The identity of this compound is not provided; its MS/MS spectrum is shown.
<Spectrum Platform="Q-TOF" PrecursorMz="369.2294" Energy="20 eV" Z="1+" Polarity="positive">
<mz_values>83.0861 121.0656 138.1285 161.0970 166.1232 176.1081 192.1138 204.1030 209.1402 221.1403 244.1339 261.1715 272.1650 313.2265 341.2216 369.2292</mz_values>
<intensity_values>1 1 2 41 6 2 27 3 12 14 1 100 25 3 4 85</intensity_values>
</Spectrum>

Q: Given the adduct [M+H]+, what is the neutral mass? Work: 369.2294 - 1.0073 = 368.2221 Da.
Got 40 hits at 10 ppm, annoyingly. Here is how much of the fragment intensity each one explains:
C18H29FN4O3 -0.7 ppm, 100%
C21H28N4O2 +2.4 ppm, 100%
C11H26F2N10O2 +3.5 ppm, 100%
C21H28N4O2 and C18H29FN4O3 explain the fragments about equally well. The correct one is C21H28N4O2 (+2.4 ppm, RDBE 10).
Observed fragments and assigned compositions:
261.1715 C14H21N4O+, loss of C7H8O
221.1403 C11H17N4O+, loss of C10H12O
209.1402 C10H17N4O+, loss of C11H12O
192.1138 C10H14N3O+, loss of C11H15NO
161.0970 C11H13O+, loss of C10H16N4O
Fragment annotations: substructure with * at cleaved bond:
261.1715 *C1CCCN1C(=O)c1nnn(CC2CCCC2)c1C
221.1403 *CN(*)C(=O)c1nnn(CC2CCCC2)c1C
209.1402 *N(*)C(=O)c1nnn(CC2CCCC2)c1C
192.1138 *C(=O)c1nnn(CC2CCCC2)c1C
Matched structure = 1-(cyclopentylmethyl)-4-[2-(2-methoxyphenyl)pyrrolidine-1-carbonyl]-5-methyl-1H-1,2,3-triazole, C21H28N4O2, COc1ccccc1C1CCCN1C(=O)c1nnn(CC2CCCC2)c1C
